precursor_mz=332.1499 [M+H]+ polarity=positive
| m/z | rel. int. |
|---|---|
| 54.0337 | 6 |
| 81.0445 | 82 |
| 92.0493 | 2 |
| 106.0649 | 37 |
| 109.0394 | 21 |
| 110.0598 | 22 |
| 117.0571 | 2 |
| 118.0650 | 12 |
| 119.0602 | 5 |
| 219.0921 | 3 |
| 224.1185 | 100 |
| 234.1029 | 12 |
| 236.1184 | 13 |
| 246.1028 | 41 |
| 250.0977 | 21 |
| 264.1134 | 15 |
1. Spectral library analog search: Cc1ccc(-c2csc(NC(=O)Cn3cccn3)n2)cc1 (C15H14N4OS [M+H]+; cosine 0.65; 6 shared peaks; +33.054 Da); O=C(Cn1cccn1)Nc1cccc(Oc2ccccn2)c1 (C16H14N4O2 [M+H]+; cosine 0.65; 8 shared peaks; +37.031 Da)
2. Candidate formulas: C11H27ClN3O4P (-0.4 ppm), C9H23F2N7S2 (+0.5 ppm), C19H17N5O (-2.1 ppm), C12H23F2NO7 (-4.9 ppm); 20 CHNOPSFCl formulas within 5 ppm
3. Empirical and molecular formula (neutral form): C19H17N5O
4. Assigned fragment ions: 246.1028 C16H12N3+; 224.1185 C14H14N3+; 81.0445 C4H5N2+
5. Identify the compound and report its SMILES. Cc1cccn2cc(-c3ccccc3NC(=O)Cn3cccn3)nc12
6. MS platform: Orbitrap ID-X
7. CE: NCE 60%
